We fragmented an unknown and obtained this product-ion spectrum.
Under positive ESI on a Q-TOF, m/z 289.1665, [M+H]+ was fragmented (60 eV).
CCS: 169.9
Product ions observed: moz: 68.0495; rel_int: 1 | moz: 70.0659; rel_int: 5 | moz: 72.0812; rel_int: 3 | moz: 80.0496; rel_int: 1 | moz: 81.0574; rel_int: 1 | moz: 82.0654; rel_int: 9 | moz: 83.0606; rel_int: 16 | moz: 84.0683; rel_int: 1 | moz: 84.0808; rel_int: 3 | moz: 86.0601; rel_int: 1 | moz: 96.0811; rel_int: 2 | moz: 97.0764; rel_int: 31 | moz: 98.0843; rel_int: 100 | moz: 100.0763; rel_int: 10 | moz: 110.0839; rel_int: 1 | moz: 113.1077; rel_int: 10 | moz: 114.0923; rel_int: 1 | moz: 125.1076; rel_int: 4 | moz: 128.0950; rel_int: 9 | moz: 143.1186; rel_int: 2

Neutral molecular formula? C15H20N4O2. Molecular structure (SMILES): OCCC1CN(Cc2nc(-c3ccccc3)no2)CCN1.
